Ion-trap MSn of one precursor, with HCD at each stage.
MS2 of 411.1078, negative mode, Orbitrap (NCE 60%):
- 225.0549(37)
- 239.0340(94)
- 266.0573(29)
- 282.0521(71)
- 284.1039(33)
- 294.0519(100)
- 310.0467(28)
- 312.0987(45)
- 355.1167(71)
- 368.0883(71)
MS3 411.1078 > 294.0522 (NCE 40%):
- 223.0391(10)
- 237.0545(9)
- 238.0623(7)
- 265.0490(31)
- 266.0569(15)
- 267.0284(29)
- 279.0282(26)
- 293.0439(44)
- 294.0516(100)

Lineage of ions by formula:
C22H19O8- -(C5H9O3)-> C17H10O5-
Which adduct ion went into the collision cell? [M-H]-. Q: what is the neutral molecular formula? C22H20O8. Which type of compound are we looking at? Organoheterocyclic compounds > Benzopyrans > 1-benzopyrans. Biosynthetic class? Polyketides; Xanthones. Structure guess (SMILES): c1cc(O)c2c(=O)c3c(O)c4c(cc3oc2c1CCC(C)(C)O)OC1OC=CC41O. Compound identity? Austocystin D.
